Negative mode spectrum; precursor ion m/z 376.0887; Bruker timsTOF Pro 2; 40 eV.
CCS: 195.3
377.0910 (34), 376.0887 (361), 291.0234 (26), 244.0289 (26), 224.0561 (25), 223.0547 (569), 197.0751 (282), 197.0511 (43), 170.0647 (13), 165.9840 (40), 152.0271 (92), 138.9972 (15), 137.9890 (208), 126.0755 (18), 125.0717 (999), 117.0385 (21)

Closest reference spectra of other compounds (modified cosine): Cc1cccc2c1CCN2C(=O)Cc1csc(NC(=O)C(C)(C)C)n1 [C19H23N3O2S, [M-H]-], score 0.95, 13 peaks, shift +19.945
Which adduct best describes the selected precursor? [M-H]-
Neutral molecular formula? C18H20ClN3O2S
Assign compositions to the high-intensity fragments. 223.0547 C10H11N2O2S-, 197.0751 C9H13N2OS-, 152.0271 C8H7ClN-
Unsaturation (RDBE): 10
Structural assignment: CC(C)(C)C(=O)Nc1nc(CC(=O)N2CCc3c(Cl)cccc32)cs1
